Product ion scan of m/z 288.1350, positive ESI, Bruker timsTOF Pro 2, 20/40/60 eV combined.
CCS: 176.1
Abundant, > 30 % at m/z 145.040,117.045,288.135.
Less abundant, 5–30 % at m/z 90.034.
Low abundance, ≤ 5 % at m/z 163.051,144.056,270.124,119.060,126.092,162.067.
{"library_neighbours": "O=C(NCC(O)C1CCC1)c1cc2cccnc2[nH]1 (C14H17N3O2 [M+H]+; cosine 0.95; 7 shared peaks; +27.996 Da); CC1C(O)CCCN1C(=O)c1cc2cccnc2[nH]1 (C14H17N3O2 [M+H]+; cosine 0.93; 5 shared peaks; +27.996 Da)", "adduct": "[M+H]+", "formula": "C15H17N3O3", "smiles": "c12cccnc1[nH]c(C(=O)NC1CCC(C(=O)O)CC1)c2"}
